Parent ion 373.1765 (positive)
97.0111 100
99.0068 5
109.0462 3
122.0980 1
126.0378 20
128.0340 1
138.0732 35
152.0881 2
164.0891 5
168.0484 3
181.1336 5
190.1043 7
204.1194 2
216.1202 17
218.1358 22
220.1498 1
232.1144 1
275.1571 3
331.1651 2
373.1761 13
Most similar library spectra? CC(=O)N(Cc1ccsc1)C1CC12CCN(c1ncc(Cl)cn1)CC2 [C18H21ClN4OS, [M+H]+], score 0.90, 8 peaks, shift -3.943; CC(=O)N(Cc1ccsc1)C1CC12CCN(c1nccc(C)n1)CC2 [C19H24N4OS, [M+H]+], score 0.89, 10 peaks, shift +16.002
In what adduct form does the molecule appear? [M+H]+
What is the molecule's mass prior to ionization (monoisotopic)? 372.1683
Possible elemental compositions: C11H26F2N8S2 (+0.6 ppm), C18H26F2N2O2S (+2.5 ppm), C19H27F2O3P (+7.1 ppm); 81 CHNOPSFCl formulas within 10 ppm
Best-fit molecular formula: C18H26F2N2O2S
Fragment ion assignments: 218.1358 C11H18F2NO+, 138.0732 C5H10F2NO+, 97.0111 C5H5S+
Please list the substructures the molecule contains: amide, tertiary amine, piperidine, thiophene
Candidate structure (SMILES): CC(=O)N(Cc1ccsc1)C1CC12CCN(CCOCC(F)F)CC2
Instrument: Bruker timsTOF Pro 2
CE: 40 eV
CCS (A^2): 182.6
